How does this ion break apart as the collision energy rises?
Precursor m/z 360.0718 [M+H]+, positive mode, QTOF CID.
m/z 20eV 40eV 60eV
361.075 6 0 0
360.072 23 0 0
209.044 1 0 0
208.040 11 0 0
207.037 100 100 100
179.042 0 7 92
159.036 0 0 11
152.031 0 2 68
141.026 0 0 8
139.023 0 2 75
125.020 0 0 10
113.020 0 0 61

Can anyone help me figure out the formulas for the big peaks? 179.042 C9H5F2N2+; 159.036 C9H4FN2+; 113.020 C6H3F2+
Assigned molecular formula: C18H12ClF2N3O
2D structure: O=C(c1ccn(-c2c(F)cccc2F)n1)N1CCc2c(Cl)cccc21
Assigned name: 4-chloro-1-[1-(2,6-difluorophenyl)-1H-pyrazole-3-carbonyl]-2,3-dihydro-1H-indole
